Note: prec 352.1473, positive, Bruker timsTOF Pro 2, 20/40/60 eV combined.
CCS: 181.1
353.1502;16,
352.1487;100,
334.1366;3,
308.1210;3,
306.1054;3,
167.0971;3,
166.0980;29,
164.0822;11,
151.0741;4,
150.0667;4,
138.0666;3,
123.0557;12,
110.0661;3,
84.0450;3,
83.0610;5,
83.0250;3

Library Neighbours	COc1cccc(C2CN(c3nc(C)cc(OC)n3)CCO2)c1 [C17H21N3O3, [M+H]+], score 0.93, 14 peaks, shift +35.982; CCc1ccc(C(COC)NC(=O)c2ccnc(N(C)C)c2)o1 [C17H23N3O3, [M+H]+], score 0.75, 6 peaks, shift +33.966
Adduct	[M+H]+
Formula	C17H19F2N3O3
Fragments	166.0980 C8H12N3O+, 164.0822 C8H10N3O+, 123.0557 C6H7N2O+
Rdbe	9
Groups	methoxy; benzene ring; morpholine; pyrimidine
Name	2-[4-(difluoromethoxy)phenyl]-4-(4-methoxy-6-methylpyrimidin-2-yl)morpholine
Smiles	COc1cc(C)nc(N2CCOC(c3ccc(OC(F)F)cc3)C2)n1
